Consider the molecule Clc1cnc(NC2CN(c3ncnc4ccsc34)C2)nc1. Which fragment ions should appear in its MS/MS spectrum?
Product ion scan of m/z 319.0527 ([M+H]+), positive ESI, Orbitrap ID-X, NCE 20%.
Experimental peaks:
152.0275:33
154.0164:39
166.0434:81
168.0323:169
180.9842:27
190.0433:432
302.0265:29
319.0526:1000
